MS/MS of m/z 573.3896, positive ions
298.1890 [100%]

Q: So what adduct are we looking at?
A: [2M+Na]+
Q: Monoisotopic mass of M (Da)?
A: 275.1998
Q: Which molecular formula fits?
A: C16H25N3O
Q: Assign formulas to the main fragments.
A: 298.1890 C16H25N3NaO+
Q: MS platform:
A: Bruker timsTOF Pro 2
Q: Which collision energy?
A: 20/40/60 eV combined
Q: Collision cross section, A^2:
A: 256.3
